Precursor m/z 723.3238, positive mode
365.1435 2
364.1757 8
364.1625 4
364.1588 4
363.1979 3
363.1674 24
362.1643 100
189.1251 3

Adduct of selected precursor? [2M+H]+
Best-fit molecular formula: C17H23N5O2S
Major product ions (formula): 362.1643 C17H24N5O2S+
Instrument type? Bruker timsTOF Pro 2
Energy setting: 40 eV
CCS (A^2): 268.2
